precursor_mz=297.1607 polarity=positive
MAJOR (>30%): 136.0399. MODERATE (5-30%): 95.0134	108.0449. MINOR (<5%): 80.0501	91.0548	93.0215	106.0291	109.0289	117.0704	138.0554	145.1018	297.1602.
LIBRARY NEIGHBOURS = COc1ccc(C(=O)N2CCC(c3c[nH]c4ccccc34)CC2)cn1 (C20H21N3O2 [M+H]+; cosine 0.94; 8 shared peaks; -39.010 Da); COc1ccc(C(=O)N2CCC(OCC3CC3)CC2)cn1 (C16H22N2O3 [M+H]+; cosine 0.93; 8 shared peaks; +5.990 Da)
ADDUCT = [M+H]+
FORMULA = C18H20N2O2
FRAGMENTS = 138.0554 C7H8NO2+, 136.0399 C7H6NO2+, 108.0449 C6H6NO+, 91.0548 C7H7+, 80.0501 C5H6N+
GROUPS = amide; methoxy; benzene ring; pyridine; piperidine
SMILES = COc1ccc(C(=O)N2CCC(c3ccccc3)CC2)cn1
INSTRUMENT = Bruker timsTOF Pro 2
COLLISION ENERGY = 40 eV
CCS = 176.4
